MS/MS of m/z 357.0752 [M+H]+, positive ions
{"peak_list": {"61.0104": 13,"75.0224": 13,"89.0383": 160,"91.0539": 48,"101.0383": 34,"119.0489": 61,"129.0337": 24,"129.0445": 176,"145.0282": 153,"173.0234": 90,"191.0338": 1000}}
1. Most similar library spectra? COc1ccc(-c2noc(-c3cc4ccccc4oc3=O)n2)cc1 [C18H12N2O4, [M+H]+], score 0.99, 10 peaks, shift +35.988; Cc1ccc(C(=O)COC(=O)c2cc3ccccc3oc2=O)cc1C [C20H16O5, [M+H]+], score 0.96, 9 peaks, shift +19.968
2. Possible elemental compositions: C11H18Cl2F4N2O2 (-0.6 ppm), C22H12O5 (-1.5 ppm), C9H11F3N6O6 (-3.6 ppm); 73 CHNOPSFCl formulas within 5 ppm
3. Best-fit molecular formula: C22H12O5
4. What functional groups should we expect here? ketone; phenol; benzene ring; furan
5. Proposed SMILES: O=C(c1cc2ccccc2oc1=O)c1coc2c1cc(O)c1ccccc12
6. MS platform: Orbitrap ID-X
7. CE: 60% (normalized)
